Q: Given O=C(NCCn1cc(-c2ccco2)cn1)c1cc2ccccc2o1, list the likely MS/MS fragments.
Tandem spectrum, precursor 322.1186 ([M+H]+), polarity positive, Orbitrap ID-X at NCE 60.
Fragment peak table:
m/z (Th):
89.0382 145.0280 188.0705
abundance:
5 100 23
